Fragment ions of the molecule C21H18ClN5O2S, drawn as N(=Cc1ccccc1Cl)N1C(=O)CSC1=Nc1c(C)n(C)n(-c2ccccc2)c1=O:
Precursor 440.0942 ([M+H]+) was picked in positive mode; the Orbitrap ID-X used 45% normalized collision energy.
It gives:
strong (>30%): 230.0925 83.0600 [C4H7N2+] 56.0492 104.0491 [C7H6N+] 202.0972 182.0559 216.1133 [C12H14N3O+]
medium (5-30%): 229.1085 [C12H13N4O+] 440.0950 [C21H19ClN5O2S+] 182.0379 [C7H8N3OS+] 302.0837 183.0460
